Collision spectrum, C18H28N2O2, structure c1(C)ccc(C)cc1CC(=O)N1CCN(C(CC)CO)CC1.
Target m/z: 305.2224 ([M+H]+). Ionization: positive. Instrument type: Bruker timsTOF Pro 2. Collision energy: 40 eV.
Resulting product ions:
119.0861 ... 100% "C9H11+" | 159.1499 ... 36% "C8H19N2O+" | 87.0918 ... 34% "C4H11N2+" | 116.1075 ... 7% "C6H14NO+" | 91.0545 ... 6% "C7H7+" | 190.1235 ... 5% "C12H16NO+" | 216.1391 ... 4% "C14H18NO+" | 141.1392 ... 4% "C8H17N2+" | 157.1340 ... 2% "C8H17N2O+" | 85.0763 ... 2% "C4H9N2+" | 84.0684 ... 2% "C4H8N2+"
